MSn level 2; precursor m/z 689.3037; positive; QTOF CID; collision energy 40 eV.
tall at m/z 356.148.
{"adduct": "[2M+Na]+", "formula": "C18H23NO5", "fragments": "356.148 C18H23NNaO5+"}
